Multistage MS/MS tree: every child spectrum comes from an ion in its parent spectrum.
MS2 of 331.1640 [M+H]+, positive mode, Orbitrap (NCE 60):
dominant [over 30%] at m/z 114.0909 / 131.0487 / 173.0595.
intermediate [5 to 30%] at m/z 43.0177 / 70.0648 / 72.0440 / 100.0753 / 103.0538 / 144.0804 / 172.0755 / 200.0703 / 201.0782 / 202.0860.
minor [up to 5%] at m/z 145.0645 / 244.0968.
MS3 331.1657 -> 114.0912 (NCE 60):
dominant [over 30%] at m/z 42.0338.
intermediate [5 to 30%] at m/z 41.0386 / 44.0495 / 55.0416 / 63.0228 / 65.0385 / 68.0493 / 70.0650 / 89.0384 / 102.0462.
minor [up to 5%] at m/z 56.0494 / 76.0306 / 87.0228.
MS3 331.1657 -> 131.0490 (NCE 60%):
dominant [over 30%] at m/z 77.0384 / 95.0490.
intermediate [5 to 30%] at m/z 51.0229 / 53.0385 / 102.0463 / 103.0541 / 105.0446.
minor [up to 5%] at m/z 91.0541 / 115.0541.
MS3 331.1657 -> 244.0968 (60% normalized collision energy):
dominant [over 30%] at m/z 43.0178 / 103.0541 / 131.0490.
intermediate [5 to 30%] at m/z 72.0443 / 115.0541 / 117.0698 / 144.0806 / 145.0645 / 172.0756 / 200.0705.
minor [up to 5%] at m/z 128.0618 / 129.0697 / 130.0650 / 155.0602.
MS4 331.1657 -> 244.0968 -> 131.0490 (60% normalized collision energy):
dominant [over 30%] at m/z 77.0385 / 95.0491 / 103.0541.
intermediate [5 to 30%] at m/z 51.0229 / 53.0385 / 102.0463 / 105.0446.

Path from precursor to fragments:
C18H23N2O4+ -(C12H11NO3)-> C6H12NO+
C18H23N2O4+ -(C9H16N2O3)-> C9H7O+
C18H23N2O4+ -(C4H9NO)-> C14H14NO3+ -(C5H7NO2)-> C9H7O+
- Formula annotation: C18H22N2O4
- Candidate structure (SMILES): CC(=O)C1=C(O)C(=O)N(CCN2CCOCC2)C1c1ccccc1
